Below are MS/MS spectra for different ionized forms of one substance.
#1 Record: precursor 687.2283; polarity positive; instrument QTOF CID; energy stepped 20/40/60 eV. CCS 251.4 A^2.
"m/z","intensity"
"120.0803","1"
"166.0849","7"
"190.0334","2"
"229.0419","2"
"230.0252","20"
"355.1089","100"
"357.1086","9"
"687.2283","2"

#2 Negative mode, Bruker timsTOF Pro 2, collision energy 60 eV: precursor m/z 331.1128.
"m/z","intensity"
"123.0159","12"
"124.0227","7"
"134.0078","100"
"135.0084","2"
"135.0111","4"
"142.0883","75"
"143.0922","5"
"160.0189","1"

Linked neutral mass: 332.1195 from 687.2283 as [2M+Na]+, 332.1201 from 331.1128 as [M-H]-
Neutral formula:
C17H20N2O3S
Top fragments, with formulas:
from the [2M+Na]+ precursor, 355.1089 C17H20N2NaO3S+; 166.0849 C7H13NNaO2+
Structure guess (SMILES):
C1CCCC(NC(=O)CCc2nc3ccccc3s2)(C(=O)O)C1
Record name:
1-[3-(1,3-benzothiazol-2-yl)propanamido]cyclohexane-1-carboxylic acid
